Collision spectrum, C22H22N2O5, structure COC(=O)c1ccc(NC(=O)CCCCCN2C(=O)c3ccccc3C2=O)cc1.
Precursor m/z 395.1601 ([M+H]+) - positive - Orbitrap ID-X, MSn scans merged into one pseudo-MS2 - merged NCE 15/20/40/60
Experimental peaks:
51.0229 94 (C4H3+)
65.0385 98 (C5H5+)
77.0385 111 (C6H5+)
79.0541 169 (C6H7+)
92.0493 72 (C6H6N+)
93.0571 72 (C6H7N+)
95.0491 133 (C6H7O+)
97.0647 301 (C6H9O+)
105.0334 103 (C7H5O+)
120.0442 233 (C7H6NO+)
130.0286 202 (C8H4NO+)
133.0283 209 (C8H5O2+)
148.0392 229 (C8H6NO2+)
152.0704 298 (C8H10NO2+)
160.0392 999 (C9H6NO2+)
216.1020 70 (C13H14NO2+)
226.0864 209 (C14H12NO2+)
244.0969 811 (C14H14NO3+)
262.1074 253
363.1335 122 (C21H19N2O4+)
